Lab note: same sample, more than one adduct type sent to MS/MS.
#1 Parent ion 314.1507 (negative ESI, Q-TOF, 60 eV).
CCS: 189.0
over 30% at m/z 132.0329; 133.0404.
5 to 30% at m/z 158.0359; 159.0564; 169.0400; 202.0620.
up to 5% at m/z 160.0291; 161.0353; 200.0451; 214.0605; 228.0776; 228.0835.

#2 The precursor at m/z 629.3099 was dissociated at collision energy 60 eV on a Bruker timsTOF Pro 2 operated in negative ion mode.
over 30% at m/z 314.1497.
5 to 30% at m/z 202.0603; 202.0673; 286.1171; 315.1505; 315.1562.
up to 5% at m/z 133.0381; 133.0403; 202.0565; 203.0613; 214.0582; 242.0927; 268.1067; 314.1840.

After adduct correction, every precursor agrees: 315.1580 from 314.1507 as [M-H]-, 315.1586 from 629.3099 as [2M-H]-.
{"formula": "C17H21N3O3", "fragments": "from the [M-H]- precursor, 202.0620 C10H8N3O2-, 200.0451 C10H6N3O2-, 158.0359 C8H4N3O-, 133.0404 C7H5N2O-, 132.0329 C7H4N2O-", "smiles": "CCOC1CC(NC(=O)c2ccc3[nH]c(=O)[nH]c3c2)C12CCC2"}
